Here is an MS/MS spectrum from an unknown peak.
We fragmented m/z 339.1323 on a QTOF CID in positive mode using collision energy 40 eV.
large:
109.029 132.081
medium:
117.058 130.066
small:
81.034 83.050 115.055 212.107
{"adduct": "[M+H]+", "formula": "C17H17F3N2O2", "smiles": "Cc1cc(C(=O)N(CC(F)(F)F)C2CCCc3cccnc32)co1"}
